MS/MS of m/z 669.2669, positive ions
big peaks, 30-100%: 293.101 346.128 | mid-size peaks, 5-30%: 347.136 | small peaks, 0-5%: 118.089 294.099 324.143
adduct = [2M+Na]+
formula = C17H17N5O2
precursor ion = C34H34N10NaO4+
fragments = 346.128 C17H17N5NaO2+, 293.101 C14H14N4NaO2+
name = N-[1-(2-cyanoethyl)-3-methyl-1H-pyrazol-5-yl]-2-(2-oxo-2,3-dihydro-1H-indol-6-yl)acetamide
smiles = Cc1cc(NC(=O)Cc2ccc3c(c2)NC(=O)C3)n(CCC#N)n1
instrument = Bruker timsTOF Pro 2
collision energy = 40 eV
ccs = 244.6
